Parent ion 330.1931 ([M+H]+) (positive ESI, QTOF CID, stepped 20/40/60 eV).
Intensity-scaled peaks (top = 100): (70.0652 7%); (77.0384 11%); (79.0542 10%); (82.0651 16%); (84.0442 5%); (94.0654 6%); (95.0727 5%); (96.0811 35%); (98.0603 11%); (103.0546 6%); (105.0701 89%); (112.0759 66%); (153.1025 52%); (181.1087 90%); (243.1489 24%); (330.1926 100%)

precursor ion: C17H24N5O2+
diagnostic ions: 77.0384 = phenyl; 70.0652 = pyrrolinium (proline/pyrrolidine immonium)
formula: C17H23N5O2
rdbe: 9
smiles: C(C(=O)NCc1cccc(C)c1)N1CCC(O)(Cn2ccnn2)C1
name: 2-{3-hydroxy-3-[(1H-1,2,3-triazol-1-yl)methyl]pyrrolidin-1-yl}-N-[(3-methylphenyl)methyl]acetamide
